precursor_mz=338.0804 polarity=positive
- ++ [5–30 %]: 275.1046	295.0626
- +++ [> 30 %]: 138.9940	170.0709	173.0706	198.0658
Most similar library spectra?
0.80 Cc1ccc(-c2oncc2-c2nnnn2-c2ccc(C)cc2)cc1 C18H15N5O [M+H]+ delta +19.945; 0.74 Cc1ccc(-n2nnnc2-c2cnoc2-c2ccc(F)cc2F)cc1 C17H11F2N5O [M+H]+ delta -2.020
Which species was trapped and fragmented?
[M+H]+
MolecularFormula:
C17H12ClN5O
Moieties:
ketone, nitrile, benzene ring, aryl chloride
Library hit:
3-(3-chlorophenyl)-2-[1-(4-methylphenyl)-1H-tetraazol-5-yl]-3-oxopropanenitrile
Elucidated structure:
Cc1ccc(-n2nnnc2C(C#N)C(=O)c2cccc(Cl)c2)cc1
Instrument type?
Orbitrap ID-X
Which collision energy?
NCE 30
